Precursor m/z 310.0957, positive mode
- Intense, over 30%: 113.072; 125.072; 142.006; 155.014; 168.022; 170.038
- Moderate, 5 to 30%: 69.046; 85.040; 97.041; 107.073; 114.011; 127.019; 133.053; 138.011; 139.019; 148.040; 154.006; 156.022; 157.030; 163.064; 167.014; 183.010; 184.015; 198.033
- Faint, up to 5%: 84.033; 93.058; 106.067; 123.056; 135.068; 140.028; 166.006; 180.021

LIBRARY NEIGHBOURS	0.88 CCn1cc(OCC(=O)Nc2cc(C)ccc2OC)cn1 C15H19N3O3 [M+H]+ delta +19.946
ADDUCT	[M+H]+
FORMULA	C14H16ClN3O3
FRAGMENTS	170.038 C8H9ClNO+; 168.022 C8H7ClNO+; 142.006 C6H5ClNO+; 125.072 C6H9N2O+; 113.072 C5H9N2O+
SMILES	C(Oc1cnn(CC)c1)C(=O)Nc1cc(Cl)ccc1OC
NAME	N-(5-chloro-2-methoxyphenyl)-2-[(1-ethyl-1H-pyrazol-4-yl)oxy]acetamide
INSTRUMENT	Bruker timsTOF Pro 2
COLLISION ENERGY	40 eV
CCS	179.9
